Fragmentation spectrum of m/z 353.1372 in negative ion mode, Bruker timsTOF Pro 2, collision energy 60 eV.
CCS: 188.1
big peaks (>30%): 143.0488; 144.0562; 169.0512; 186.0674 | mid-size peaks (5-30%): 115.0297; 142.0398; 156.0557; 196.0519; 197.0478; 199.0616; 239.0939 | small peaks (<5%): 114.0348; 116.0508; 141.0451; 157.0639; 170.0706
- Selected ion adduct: [M-H]-
- Theoretical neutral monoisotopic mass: 354.1440
- Which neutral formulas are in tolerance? C17H18N6O3 (+1.2 ppm), C15H25F3N2S2 (+9.5 ppm), C14H19F5N4O (-9.7 ppm); 73 CHNOPSFCl formulas within 10 ppm
- Best-fit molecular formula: C17H18N6O3
- Main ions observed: 197.0478 C10H5N4O-; 186.0674 C10H8N3O-; 169.0512 C9H5N4-; 144.0562 C8H6N3-; 142.0398 C8H4N3-
- Proposed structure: CC1OCCN(C(=O)c2cccc(-c3ncn[nH]3)c2)C1c1nc(C)no1
- Compound: (2R,3S)-2-methyl-3-(3-methyl-1,2,4-oxadiazol-5-yl)-4-[3-(1H-1,2,4-triazol-5-yl)benzoyl]morpholine
